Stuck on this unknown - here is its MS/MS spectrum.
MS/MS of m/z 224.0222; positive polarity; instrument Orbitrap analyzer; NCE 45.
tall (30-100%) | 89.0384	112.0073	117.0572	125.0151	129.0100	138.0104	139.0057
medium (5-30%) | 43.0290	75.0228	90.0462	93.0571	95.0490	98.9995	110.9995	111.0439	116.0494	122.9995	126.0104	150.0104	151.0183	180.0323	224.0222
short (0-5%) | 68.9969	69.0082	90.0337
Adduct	[M+H]+
Neutral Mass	223.0149
Precursor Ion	C9H7ClN3O2+
Formula	C9H6ClN3O2
Rdbe	8
Smiles	O=C(O)c1cnnn1-c1ccccc1Cl
